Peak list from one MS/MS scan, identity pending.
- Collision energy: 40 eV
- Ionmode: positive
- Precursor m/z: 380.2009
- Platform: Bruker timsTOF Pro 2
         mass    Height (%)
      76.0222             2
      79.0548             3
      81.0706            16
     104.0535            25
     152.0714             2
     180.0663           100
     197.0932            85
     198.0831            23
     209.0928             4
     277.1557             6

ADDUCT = [M+H]+
FORMULA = C19H29N3O3S
SMILES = O=C(NCC1(N2CCSCC2)CCCC1)c1coc(C2CCOCC2)n1
NAME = 2-(oxan-4-yl)-N-{[1-(thiomorpholin-4-yl)cyclopentyl]methyl}-1,3-oxazole-4-carboxamide
